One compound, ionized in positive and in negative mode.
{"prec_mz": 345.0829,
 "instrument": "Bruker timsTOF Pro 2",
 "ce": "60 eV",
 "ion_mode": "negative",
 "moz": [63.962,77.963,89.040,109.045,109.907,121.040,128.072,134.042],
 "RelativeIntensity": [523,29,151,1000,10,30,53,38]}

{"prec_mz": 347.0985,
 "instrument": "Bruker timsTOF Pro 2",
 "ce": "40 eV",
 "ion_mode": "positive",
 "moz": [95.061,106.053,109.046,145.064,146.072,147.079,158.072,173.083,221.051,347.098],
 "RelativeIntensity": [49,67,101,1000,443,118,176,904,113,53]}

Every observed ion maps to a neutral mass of 346.0902 from 345.0829 as [M-H]-, 346.0912 from 347.0985 as [M+H]+.
FORMULA: C16H15FN4O2S
FRAGMENTS: from the [M-H]- precursor, 109.045 C7H6F-, 89.040 C7H5-, 63.962 O2S-
SMILES: O=S(=O)(Cc1cccc(F)c1)NCc1ccc(-n2cccn2)nc1
